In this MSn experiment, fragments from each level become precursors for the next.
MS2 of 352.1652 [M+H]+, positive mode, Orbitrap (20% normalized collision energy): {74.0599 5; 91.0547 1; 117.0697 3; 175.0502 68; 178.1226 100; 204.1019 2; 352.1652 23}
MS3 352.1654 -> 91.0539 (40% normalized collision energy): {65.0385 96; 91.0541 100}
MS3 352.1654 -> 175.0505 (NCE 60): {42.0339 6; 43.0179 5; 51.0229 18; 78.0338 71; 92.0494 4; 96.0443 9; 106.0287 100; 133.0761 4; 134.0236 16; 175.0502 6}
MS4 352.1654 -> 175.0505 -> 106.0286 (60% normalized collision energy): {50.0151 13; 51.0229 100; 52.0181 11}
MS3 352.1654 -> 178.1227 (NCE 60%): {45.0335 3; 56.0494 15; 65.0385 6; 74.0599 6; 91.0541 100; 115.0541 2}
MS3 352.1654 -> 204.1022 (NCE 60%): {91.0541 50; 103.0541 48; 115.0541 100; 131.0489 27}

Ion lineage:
C20H22N3O3+ -(C13H15N3O3)-> C7H7+
C20H22N3O3+ -(C11H15NO)-> C9H7N2O2+ -(C3H3NO)-> C6H4NO+
C20H22N3O3+ -(C9H6N2O2)-> C11H16NO+
C20H22N3O3+ -(C8H8N2O)-> C12H14NO2+
formula	C20H21N3O3
smiles	Cc1nc2cc(NC(=O)N3CCOC(Cc4ccccc4)C3)ccc2o1
